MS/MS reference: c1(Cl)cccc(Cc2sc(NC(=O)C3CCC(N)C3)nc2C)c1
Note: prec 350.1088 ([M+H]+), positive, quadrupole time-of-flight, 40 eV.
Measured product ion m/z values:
strong (>30%): 239.0408 [C11H12ClN2S+]
medium (5-30%): 112.0764 [C6H10NO+] 125.0163 [C5H5N2S+]
